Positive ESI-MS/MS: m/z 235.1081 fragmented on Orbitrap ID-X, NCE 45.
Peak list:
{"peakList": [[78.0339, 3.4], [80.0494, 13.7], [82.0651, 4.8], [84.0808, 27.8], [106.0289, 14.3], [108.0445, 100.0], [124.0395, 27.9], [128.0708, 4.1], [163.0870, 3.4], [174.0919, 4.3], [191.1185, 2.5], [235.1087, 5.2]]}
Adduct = [M+H]+
Neutral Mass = 234.1004
Fragments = 174.0919 C11H12NO+; 128.0708 C6H10NO2+; 124.0395 C6H6NO2+; 108.0445 C6H6NO+; 106.0289 C6H4NO+; 84.0808 C5H10N+; 82.0651 C5H8N+; 80.0494 C5H6N+
Formula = C12H14N2O3
Groups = carboxylic acid; amide; pyridine; piperidine
Smiles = O=C(O)C1CCCCN1C(=O)c1cccnc1
